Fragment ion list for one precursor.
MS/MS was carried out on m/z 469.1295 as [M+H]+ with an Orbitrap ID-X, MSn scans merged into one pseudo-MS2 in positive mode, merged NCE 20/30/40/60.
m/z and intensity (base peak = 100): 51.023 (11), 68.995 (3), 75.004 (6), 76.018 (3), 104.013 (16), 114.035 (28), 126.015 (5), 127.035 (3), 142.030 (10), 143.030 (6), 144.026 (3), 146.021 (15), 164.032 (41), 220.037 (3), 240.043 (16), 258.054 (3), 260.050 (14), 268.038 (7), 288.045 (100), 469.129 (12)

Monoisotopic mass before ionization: 468.1221
Precursor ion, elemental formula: C21H18F5N4O3+
Major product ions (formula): 240.043 C12H6F4N+, 164.032 C6H5F3NO+, 104.013 C6H2NO+
m/z 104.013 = C6H2NO+
Going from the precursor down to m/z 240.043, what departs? C9H12FN3O3
Elemental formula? C21H17F5N4O3
Unsaturation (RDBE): 13
Which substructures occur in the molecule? benzene ring; pyridine; pyrimidine; trifluoromethyl; aryl fluoride
Inferred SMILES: c1c(COc2cc3n(c(=O)n2)CCCN3C)cc(F)c(Oc2ccc(C(F)(F)F)nc2)c1F
Proposed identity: Lp-PLA2-IN-1
